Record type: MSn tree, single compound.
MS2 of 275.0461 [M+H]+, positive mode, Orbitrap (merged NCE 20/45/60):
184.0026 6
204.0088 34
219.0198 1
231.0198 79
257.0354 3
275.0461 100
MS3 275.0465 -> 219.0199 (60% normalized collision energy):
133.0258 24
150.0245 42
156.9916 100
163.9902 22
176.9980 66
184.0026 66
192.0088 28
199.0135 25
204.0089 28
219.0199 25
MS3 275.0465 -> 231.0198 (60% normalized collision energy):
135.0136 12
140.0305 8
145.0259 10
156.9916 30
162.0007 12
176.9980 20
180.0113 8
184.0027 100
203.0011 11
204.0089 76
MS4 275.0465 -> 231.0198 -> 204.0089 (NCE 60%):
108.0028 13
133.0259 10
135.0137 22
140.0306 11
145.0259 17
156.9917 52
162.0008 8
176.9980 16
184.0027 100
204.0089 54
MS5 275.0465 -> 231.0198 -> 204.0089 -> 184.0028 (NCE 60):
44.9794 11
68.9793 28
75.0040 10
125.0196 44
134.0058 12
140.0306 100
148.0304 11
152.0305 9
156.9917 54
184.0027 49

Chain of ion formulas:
C11H10F3N2OS+ -(C3H4O)-> C8H6F3N2S+
C11H10F3N2OS+ -(C2H4O)-> C9H6F3N2S+ -(CHN)-> C8H5F3NS+ -(FH)-> C8H4F2NS+
formula: C11H9F3N2OS
smiles: OC1CN(c2nc3cc(C(F)(F)F)ccc3s2)C1
